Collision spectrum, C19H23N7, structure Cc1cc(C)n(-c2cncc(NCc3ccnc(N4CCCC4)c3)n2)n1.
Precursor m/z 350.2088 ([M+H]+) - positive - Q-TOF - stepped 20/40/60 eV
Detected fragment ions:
30-100%: 162.116,350.209
5-30%: 120.071,133.076,160.100,161.108
0-5%: 70.065,93.056,106.065,144.081,145.079,146.083
